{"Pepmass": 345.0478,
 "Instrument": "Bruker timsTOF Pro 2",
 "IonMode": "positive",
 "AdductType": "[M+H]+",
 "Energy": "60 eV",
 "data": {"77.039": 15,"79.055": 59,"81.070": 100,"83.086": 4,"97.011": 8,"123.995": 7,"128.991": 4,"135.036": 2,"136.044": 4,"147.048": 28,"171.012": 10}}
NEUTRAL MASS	344.0398
PRECURSOR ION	C14H15ClFN2O3S+
FRAGMENTS	147.048 C6H11O2S+, 81.070 C6H9+, 77.039 C6H5+
DIAGNOSTIC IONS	77.039 = phenyl
FORMULA	C14H14ClFN2O3S
RDBE	8
GROUPS	benzene ring; aryl fluoride; aryl chloride
SMILES	O=S1(=O)CCCC(Cc2nc(-c3ccc(Cl)cc3F)no2)C1
